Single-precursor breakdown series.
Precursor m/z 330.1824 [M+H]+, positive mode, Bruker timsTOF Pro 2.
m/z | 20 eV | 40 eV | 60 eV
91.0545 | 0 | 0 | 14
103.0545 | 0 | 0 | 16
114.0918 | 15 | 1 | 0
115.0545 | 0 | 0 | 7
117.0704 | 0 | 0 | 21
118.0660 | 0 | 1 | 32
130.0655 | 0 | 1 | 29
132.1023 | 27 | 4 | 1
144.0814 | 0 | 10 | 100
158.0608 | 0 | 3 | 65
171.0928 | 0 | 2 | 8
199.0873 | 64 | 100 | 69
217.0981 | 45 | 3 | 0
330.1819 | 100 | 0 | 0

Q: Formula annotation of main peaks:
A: 199.0873 C12H11N2O+; 132.1023 C6H14NO2+; 114.0918 C6H12NO+; 91.0545 C7H7+
Q: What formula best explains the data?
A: C18H23N3O3
Q: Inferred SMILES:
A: COC1CC(CO)N(C(=O)c2nc(-c3cccc(C)c3)[nH]c2C)C1
